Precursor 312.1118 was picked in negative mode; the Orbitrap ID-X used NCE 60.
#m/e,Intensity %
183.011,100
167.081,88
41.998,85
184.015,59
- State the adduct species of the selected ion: [M+Cl]-
- Calc. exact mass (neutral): 277.1426
- Which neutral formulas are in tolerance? C12H21F2N3S (-0.1 ppm), C14H19N3O3 (-0.9 ppm), C9H20ClN7O (+2.2 ppm), C9H19F4N3O2 (+3.8 ppm), C11H20FN3O4 (-5.0 ppm); 6 CHNOPSFCl formulas within 5 ppm
- What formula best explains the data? C14H19N3O3
- Which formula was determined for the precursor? C14H19ClN3O3-
- Fragmentation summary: 41.998 CNO-
- Proposed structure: NC(=O)C1(NC(=O)c2cc(C3CC3)no2)CCCCC1
